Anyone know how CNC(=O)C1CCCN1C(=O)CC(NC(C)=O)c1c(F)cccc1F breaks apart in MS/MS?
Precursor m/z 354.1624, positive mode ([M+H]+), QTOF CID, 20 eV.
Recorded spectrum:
pk 354.163 10 <C17H22F2N3O3+>, pk 323.120 11 <C16H17F2N2O3+>, pk 264.084 28 <C14H12F2NO2+>, pk 236.088 17 <C13H12F2NO+>, pk 226.068 41 <C11H10F2NO2+>, pk 184.058 34 <C9H8F2NO+>, pk 167.031 10 <C9H5F2O+>, pk 142.047 8 <C7H6F2N+>, pk 129.103 100 <C6H13N2O+>, pk 70.065 25 <C4H8N+>
